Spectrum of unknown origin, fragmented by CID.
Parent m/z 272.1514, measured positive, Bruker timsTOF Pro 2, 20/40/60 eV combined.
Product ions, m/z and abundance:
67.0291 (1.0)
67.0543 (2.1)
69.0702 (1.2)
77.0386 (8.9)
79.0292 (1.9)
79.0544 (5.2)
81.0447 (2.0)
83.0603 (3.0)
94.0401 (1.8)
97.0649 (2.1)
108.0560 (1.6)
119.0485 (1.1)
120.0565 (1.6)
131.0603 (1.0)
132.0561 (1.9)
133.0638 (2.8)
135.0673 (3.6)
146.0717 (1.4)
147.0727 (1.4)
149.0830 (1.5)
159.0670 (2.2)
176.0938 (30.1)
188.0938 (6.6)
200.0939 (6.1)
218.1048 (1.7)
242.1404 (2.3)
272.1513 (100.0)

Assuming [M+H]+, what neutral mass results? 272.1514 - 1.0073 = 271.1441 Da.
There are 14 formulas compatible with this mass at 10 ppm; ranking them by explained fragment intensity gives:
C14H17N5O +3.0 ppm, 99%
C12H22N3O2P -3.1 ppm, 94%
C11H18FN5O2 -1.2 ppm, 92%
C13H22ClN3O -3.7 ppm, 88%
C13H21NO5 +7.9 ppm, 82%
Fragment-based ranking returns C14H17N5O; error = +3.0 ppm, RDBE = 9.
Reading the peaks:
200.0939 C10H10N5+, loss of C4H8O
188.0938 C9H10N5+, loss of C5H8O
176.0938 C8H10N5+, loss of C6H8O
79.0544 C6H7+, loss of C8H11N5O
77.0386 C6H5+, loss of C8H13N5O
Substructures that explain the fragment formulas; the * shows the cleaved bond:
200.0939 *C(*)CNc1ccc(-n2ccc(C)n2)nn1
188.0938 *CNc1ccc(-n2ccc(C)n2)nn1
176.0938 *Nc1ccc(-n2ccc(C)n2)nn1
This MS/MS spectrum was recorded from Cc1ccn(-c2ccc(NCC3C4COCC34)nn2)n1, which has the formula C14H17N5O.
